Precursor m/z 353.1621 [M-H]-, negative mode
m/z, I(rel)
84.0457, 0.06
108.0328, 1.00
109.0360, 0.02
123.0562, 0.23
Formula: C19H22N4O3
Fragments: 123.0562 C6H7N2O-; 108.0328 C5H4N2O-; 84.0457 C4H6NO-
Smiles: COc1ncccc1NC(=O)NC(CN1CCCC1=O)c1ccccc1
Instrument: Bruker timsTOF Pro 2
Collision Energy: 40 eV
Ccs: 200.2
